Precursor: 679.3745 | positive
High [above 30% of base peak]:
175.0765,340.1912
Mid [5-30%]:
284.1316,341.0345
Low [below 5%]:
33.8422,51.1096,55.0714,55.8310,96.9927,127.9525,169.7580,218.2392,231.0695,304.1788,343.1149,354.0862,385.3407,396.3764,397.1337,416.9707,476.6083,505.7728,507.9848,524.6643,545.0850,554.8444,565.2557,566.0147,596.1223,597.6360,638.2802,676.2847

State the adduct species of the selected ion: [2M+H]+. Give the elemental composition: C21H25NO3. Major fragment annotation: 340.1912 C21H26NO3+, 175.0765 C11H11O2+. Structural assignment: CC(C)(C)c1ccc(O)c(NC(=O)c2cccc(C3CCOC3)c2)c1. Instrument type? Bruker timsTOF Pro 2. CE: 20/40/60 eV combined. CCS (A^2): 246.8.
